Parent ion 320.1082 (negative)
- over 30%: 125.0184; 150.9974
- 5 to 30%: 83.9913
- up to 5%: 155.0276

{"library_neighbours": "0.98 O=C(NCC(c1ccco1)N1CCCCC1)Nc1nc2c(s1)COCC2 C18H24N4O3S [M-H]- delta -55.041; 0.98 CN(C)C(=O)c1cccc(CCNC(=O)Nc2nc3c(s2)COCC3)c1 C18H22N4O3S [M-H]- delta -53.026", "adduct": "[M-H]-", "candidate_formulas": "C15H19N3O3S (+2.4 ppm), C17H20ClNO3 (+7.2 ppm), C16H20NO4P (+7.7 ppm); 53 CHNOPSFCl formulas within 10 ppm", "formula": "C15H19N3O3S", "fragments": "155.0276 C6H7N2OS-; 150.9974 C6H3N2OS-; 125.0184 C5H5N2S-; 83.9913 C3H2NS-", "smiles": "O=C(NCC1CC2OC1C1CC21)Nc1nc2c(s1)COCC2", "instrument": "Bruker timsTOF Pro 2", "collision_energy": "40 eV", "ccs": "184.3"}
